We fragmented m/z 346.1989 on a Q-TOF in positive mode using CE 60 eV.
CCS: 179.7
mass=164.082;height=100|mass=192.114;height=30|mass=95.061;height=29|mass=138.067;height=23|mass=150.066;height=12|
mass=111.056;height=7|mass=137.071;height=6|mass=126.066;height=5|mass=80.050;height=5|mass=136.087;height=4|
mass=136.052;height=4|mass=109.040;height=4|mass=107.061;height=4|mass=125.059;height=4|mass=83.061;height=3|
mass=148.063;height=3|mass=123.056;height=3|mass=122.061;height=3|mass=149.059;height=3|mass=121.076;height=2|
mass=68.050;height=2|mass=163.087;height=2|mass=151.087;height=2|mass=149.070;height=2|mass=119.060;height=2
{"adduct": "[M+H]+", "candidate_formulas": "C16H23N7O2 (+0.9 ppm), C10H25F2N7O4 (-5.8 ppm), C20H27NO4 (-6.9 ppm), C17H32NO2PS (+7.2 ppm); 32 CHNOPSFCl formulas within 10 ppm", "formula": "C16H23N7O2", "fragments": "192.114 C10H14N3O+; 164.082 C8H10N3O+; 150.066 C7H8N3O+; 138.067 C6H8N3O+; 95.061 C5H7N2+", "smiles": "Cc1n[nH]cc1CNC(=O)NC1CCCN(c2nccn(C)c2=O)C1"}
